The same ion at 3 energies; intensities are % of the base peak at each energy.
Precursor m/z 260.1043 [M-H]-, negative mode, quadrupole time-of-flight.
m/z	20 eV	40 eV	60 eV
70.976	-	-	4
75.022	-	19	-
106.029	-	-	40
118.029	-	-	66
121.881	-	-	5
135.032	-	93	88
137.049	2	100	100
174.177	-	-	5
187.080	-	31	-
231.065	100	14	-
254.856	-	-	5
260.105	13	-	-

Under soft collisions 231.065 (C11H9N3O3-) leads; under hard collisions 137.049 (C7H7NO2-) leads.
1. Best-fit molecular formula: C13H15N3O3
2. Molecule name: N-[4-ethoxy-3-(hydroxymethyl)phenyl]-1H-pyrazole-3-carboxamide
3. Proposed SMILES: CCOc1ccc(NC(=O)c2cc[nH]n2)cc1CO
